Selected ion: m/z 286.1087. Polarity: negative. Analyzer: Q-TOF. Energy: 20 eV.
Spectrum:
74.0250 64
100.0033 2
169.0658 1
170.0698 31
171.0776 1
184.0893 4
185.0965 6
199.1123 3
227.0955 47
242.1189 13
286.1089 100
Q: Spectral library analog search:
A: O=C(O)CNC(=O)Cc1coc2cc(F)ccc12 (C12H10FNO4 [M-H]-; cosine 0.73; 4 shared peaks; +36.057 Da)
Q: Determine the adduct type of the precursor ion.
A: [M-H]-
Q: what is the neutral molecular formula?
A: C16H17NO4
Q: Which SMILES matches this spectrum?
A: COc1ccc2cc(C(C)C(=O)NCC(=O)O)ccc2c1
